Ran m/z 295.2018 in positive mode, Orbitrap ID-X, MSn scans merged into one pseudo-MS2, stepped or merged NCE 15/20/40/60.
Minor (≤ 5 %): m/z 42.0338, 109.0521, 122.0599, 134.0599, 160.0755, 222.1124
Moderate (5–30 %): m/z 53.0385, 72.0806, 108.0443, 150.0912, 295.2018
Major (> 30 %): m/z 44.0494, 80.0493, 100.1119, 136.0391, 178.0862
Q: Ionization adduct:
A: [M+H]+
Q: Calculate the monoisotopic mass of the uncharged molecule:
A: 294.1943
Q: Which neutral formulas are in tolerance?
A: C16H26N2O3 (+0.6 ppm), C9H26N8OS (-1.7 ppm), C13H27FN2O4 (-3.3 ppm), C11H27ClN6O (+3.5 ppm), C10H27N6O2P (+4.1 ppm); 6 CHNOPSFCl formulas within 5 ppm
Q: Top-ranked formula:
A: C16H26N2O3
Q: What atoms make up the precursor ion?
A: C16H27N2O3+
Q: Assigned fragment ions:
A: 136.0391 C7H6NO2+; 100.1119 C6H14N+; 80.0493 C5H6N+
Q: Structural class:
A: Benzoic acids and derivatives
Q: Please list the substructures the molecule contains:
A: ester, tertiary amine, aniline nitrogen, benzene ring
Q: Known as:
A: Propoxycaine
Q: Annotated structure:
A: CCCOc1cc(N)ccc1C(=O)OCCN(CC)CC
